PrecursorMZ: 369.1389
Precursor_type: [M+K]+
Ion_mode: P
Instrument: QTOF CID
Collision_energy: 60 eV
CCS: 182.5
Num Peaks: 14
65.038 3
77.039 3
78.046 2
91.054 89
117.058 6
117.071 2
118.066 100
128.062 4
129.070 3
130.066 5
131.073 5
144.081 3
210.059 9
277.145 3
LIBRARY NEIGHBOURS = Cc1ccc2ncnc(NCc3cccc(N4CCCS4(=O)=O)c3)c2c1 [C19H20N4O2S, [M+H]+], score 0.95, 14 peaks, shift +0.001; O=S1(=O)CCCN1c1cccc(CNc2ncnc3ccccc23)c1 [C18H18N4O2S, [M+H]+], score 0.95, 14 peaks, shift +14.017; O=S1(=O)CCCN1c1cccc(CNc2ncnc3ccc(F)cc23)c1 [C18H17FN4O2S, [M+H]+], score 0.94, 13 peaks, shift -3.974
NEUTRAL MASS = 330.1744
FORMULA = C19H23FN2O2
FRAGMENTS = 131.073 C9H9N+, 118.066 C8H8N+, 117.058 C8H7N+, 91.054 C7H7+
DIAGNOSTIC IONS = 77.039 = phenyl
GROUPS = amide, tertiary amine, benzene ring, piperidine, furan, aryl fluoride
SMILES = Cc1ccc(F)cc1C(=O)N(Cc1ccco1)C1CCN(C)CC1
